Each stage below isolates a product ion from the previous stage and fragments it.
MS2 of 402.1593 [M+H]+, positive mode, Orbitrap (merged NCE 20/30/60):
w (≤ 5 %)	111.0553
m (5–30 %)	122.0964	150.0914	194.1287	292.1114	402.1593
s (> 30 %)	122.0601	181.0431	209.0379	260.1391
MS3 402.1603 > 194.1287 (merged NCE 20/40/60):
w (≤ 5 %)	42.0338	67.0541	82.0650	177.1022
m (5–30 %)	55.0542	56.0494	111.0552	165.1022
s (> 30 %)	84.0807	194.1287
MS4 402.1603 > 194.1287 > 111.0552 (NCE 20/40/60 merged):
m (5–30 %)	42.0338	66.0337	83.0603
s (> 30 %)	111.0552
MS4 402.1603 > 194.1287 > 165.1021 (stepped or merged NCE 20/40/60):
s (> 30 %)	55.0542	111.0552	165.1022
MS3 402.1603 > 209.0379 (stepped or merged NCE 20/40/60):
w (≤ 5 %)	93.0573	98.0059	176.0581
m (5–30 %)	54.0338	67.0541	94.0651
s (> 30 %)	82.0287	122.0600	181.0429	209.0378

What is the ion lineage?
C19H24N5O3S+ -(C9H8N2O2S)-> C10H16N3O+ -(C5H9N)-> C5H7N2O+
C19H24N5O3S+ -(C9H8N2O2S)-> C10H16N3O+ -(CH3N)-> C9H13N2O+
C19H24N5O3S+ -(C10H15N3O)-> C9H9N2O2S+
{"formula": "C19H23N5O3S", "smiles": "C1C(COc2ccc(C)nn2)CCN1C(=O)CC1CSc2ncc(C)c(=O)n21"}
